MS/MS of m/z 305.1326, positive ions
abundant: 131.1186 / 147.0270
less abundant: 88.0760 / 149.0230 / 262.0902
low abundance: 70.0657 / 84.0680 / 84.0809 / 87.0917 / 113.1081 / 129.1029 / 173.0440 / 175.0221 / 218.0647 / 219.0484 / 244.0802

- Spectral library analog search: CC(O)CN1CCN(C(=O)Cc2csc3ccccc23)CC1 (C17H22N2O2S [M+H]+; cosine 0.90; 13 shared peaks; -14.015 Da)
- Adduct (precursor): [M+H]+
- Neutral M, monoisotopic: 304.1245
- Formulas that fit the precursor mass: C8H22ClFN6OS (+1.6 ppm), C16H20N2O2S (+2.5 ppm), C15H25ClO2S (-3.5 ppm), C8H19ClF2N6O2 (+8.9 ppm); 42 CHNOPSFCl formulas within 10 ppm
- From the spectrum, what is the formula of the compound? C16H20N2O2S
- Number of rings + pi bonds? 8
- Tentative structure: O=C(Cc1csc2ccccc12)N1CCN(CCO)CC1
- MS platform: Bruker timsTOF Pro 2
- CE: 40 eV
- Collision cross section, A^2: 167.8
